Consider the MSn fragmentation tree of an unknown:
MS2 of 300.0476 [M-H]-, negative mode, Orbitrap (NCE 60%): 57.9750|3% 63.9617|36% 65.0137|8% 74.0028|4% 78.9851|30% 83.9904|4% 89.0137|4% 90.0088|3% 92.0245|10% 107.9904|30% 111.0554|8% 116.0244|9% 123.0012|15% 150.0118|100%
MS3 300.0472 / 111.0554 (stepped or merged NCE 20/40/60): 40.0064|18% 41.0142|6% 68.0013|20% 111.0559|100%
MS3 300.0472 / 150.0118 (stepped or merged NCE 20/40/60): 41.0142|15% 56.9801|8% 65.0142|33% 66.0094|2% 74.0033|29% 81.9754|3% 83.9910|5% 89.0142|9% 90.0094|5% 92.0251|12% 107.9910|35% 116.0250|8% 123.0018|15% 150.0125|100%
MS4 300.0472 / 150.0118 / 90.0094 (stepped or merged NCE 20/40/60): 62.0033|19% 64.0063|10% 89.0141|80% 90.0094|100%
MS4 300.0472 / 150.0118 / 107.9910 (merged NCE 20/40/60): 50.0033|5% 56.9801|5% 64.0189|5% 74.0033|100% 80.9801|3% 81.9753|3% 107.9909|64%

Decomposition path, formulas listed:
C11H14N3O3S2-, minus C6H7NO2S2 gives C5H7N2O-
Q: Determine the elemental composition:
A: C11H15N3O3S2
Q: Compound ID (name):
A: N-{2-METHYL-5-[5-(PROPAN-2-YL)-1,3,4-OXADIAZOL-2-YL]THIOPHEN-3-YL}METHANESULFONAMIDE
Q: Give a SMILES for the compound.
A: Cc1sc(-c2nnc(C(C)C)o2)cc1NS(C)(=O)=O
